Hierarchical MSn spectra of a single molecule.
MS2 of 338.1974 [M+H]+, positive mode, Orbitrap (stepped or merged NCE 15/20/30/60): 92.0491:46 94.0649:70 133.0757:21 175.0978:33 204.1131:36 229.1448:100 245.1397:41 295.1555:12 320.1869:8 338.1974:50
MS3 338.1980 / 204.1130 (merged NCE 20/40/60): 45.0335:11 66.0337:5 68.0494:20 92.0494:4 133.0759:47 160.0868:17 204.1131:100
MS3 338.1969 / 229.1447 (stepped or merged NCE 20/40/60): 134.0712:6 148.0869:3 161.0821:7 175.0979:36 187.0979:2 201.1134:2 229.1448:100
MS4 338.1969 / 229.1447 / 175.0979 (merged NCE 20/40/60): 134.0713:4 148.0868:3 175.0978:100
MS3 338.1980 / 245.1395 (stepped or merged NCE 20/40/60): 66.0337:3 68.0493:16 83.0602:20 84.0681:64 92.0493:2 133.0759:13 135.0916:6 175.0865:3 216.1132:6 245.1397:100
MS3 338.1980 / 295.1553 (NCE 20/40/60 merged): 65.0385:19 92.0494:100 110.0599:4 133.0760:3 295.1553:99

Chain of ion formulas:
C19H24N5O+, minus C8H10N2 gives C11H14N3O+
C19H24N5O+, minus C6H7NO gives C13H17N4+, minus C4H6 gives C9H11N4+
C19H24N5O+, minus C6H7N gives C13H17N4O+
C19H24N5O+, minus C2H5N gives C17H19N4O+
FORMULA: C19H23N5O
SMILES: c1(C(=O)N2CCN(Cc3cccnc3)CC2)cc(C)nc(C2CC2)n1
